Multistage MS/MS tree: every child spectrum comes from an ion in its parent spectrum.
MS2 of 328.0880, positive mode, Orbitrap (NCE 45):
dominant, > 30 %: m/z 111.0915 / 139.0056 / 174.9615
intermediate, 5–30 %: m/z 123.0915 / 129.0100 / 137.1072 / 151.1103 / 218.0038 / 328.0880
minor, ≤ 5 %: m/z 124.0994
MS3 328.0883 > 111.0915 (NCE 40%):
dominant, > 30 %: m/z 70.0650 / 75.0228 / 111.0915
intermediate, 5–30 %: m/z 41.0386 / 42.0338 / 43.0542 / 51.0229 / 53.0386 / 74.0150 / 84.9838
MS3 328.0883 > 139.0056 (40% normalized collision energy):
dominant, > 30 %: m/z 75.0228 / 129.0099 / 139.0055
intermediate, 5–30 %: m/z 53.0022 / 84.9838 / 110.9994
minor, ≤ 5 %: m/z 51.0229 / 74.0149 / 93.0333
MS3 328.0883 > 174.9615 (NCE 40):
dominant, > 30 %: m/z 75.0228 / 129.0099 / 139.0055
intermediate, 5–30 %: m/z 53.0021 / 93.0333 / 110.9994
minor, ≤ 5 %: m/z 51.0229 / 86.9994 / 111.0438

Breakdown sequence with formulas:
C14H19ClN3O2S+ -(C8H8ClNO2S)-> C6H11N2+
C14H19ClN3O2S+ -(C8H15N3)-> C6H4ClO2S+
Which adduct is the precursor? [M+H]+. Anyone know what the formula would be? C14H18ClN3O2S. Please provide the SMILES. Cc1nn(CCNS(=O)(=O)c2ccc(Cl)cc2)c(C)c1C.
